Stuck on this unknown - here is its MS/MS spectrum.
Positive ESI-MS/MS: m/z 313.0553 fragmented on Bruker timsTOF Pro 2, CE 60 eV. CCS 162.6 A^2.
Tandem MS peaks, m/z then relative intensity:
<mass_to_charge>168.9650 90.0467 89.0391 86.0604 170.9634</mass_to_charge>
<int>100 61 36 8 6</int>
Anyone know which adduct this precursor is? [M+H]+. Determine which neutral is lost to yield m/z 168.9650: C6H12N2O2. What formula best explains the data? C13H17BrN2O2. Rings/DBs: 6. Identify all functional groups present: amide; secondary amine; benzene ring; morpholine; aryl bromide. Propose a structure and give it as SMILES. CN(Cc1ccccc1Br)C(=O)C1CNCCO1.
